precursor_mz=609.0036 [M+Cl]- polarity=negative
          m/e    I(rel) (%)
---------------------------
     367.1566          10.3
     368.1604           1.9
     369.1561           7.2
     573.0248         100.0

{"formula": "C24H19Cl2F3N2O5S", "name": "Anticancer agent 7", "smiles": "c12ccc(Cl)cc1c1cc(Cl)ccc1n2C1COCC(NS(=O)(=O)c2ccc(OC(F)(F)F)cc2)C1O", "instrument": "Orbitrap ID-X", "collision_energy": "NCE 20"}
